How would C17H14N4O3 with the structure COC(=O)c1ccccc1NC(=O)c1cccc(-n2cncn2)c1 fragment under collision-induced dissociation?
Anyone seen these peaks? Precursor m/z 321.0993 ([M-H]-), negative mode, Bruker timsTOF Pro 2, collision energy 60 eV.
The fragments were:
strong (>30%): 142.0418 68.0256
medium (5-30%): 115.0299 218.0716 191.0573 219.0573
weak (<5%): 191.0732 191.0948 234.0688
CCS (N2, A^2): 175.2
